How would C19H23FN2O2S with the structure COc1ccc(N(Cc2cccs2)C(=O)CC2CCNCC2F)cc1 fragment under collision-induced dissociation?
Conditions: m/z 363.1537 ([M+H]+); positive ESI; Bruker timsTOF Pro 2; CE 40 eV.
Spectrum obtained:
strong (>30%): 97.011
medium (5-30%): 82.065 100.056 144.083 178.069
weak (<5%): 80.050 136.077
